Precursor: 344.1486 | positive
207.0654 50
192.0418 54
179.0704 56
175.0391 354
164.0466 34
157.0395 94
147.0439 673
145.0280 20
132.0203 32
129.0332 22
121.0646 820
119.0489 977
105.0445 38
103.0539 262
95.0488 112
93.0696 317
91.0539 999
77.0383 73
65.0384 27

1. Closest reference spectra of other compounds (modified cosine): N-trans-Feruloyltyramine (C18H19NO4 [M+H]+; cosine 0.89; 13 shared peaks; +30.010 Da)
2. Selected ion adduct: [M+H]+
3. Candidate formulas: C12H24ClF2N5S (+1.2 ppm), C19H21NO5 (-1.9 ppm), C14H24F3NO3S (-4.6 ppm), C13H27Cl2N3O3 (-4.7 ppm); 25 CHNOPSFCl formulas within 5 ppm
4. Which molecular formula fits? C19H21NO5
5. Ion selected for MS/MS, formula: C19H22NO5+
6. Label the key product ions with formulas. 175.0391 C10H7O3+, 147.0439 C9H7O2+, 121.0646 C8H9O+, 119.0489 C8H7O+, 103.0539 C8H7+, 95.0488 C6H7O+, 93.0696 C7H9+, 91.0539 C7H7+
7. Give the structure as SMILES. COc1cc(C=CC(=O)NCCc2ccc(O)cc2)cc(OC)c1O
8. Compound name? N-Trans-Sinapoyltyramine
9. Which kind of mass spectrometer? Orbitrap ID-X
10. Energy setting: NCE 60%
